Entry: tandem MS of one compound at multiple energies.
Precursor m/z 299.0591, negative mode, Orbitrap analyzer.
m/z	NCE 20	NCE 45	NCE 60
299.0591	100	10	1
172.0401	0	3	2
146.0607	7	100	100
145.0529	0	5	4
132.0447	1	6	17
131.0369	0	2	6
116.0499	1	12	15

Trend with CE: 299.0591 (C16H12ClN2O2-) dominant early, 146.0607 (C9H8NO-) dominant late.
{"adduct": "[M-H]-", "fragments": "146.0607 C9H8NO-", "formula": "C16H13ClN2O2", "smiles": "c12onc(CC(=O)Nc3ccc(Cl)cc3)c1cccc2C"}
